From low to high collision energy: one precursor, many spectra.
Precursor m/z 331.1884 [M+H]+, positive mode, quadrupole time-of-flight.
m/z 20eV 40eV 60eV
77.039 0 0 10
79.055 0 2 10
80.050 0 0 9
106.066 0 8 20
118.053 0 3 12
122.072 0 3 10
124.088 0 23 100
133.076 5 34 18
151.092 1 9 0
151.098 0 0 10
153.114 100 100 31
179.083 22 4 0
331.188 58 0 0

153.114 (C7H13N4+) rules the low-energy spectrum, and 124.088 (C6H10N3+) rules the high-energy one.
1. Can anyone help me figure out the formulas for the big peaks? 179.083 C9H11N2O2+, 153.114 C7H13N4+, 133.076 C8H9N2+, 124.088 C6H10N3+, 118.053 C7H6N2+, 106.066 C7H8N+
2. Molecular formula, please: C16H22N6O2
3. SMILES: [nH]1cc(C(=O)N2CCC(c3n[nH]c(C)n3)C2)c(C2CCOCC2)n1
